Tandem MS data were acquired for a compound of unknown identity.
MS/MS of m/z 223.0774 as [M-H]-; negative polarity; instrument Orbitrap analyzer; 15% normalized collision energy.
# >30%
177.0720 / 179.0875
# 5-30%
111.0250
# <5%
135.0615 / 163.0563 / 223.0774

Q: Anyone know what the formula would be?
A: C12H13FO3
Q: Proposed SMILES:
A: O=C(O)C1(c2cccc(F)c2)CCOCC1
